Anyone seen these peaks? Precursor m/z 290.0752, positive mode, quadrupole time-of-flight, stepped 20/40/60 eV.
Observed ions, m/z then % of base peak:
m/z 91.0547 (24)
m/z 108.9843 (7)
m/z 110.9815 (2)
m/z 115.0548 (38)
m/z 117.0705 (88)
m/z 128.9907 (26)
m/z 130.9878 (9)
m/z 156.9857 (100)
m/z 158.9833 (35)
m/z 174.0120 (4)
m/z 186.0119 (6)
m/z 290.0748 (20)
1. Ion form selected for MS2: [M+H-H2O]+
2. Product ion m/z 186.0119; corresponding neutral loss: C8H8
3. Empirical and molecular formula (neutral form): C16H15ClFNO2
4. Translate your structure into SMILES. O=C(NCC(O)Cc1ccccc1)c1c(F)cccc1Cl
5. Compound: 2-chloro-6-fluoro-N-(2-hydroxy-3-phenylpropyl)benzamide
